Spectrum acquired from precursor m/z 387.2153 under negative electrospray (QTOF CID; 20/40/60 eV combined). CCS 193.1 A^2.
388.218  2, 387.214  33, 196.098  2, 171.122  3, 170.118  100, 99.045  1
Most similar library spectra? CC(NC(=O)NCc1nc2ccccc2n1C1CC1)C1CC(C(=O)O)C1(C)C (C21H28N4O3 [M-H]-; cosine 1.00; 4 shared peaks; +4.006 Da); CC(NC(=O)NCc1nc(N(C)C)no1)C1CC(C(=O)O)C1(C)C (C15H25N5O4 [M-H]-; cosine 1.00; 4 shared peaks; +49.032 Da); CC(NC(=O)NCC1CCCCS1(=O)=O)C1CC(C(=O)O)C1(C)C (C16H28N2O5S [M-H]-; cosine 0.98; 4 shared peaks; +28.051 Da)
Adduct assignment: [M-H]-
Neutral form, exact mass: 388.2223
Formula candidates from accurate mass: C19H28N6O3 (+0.7 ppm), C16H29FN6O4 (-2.2 ppm), C19H28F4N4 (-6.3 ppm), C16H32N6O3S (-7.9 ppm), C15H32N8S2 (+8.9 ppm); 64 CHNOPSFCl formulas within 10 ppm
Neutral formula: C19H28N6O3
Give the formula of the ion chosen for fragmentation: C19H27N6O3-
Major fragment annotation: 170.118 C9H16NO2-
Canonical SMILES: CC(NC(=O)NC(c1nccn1C)c1nccn1C)C1CC(C(=O)O)C1(C)C
